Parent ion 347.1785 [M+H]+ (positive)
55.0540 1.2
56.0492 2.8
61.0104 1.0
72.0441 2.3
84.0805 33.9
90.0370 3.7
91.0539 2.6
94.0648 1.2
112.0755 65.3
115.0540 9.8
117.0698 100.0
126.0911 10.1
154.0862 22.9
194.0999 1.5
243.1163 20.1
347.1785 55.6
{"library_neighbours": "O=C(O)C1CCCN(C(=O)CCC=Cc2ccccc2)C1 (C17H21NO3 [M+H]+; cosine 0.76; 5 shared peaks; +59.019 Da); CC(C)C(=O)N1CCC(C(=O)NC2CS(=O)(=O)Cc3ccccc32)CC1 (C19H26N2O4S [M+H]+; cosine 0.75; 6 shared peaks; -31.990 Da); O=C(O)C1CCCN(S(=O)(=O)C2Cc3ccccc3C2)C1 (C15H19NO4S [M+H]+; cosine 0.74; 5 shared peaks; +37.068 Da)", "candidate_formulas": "C18H28ClFO3 (+0.4 ppm), C19H26N2O2S (-0.8 ppm), C17H20F2N6 (-1.5 ppm), C14H29F2O5P (-2.4 ppm); 28 CHNOPSFCl formulas within 5 ppm", "formula": "C19H26N2O2S", "diagnostic_ions": "91.0539 = benzyl/tropylium, 84.0805 = tetrahydropyridinium (piperidine type)", "smiles": "CC(=O)N1CCC(C(=O)N2CCSC(c3ccccc3)CC2)CC1", "instrument": "Orbitrap ID-X", "collision_energy": "stepped or merged NCE 20/30/60"}
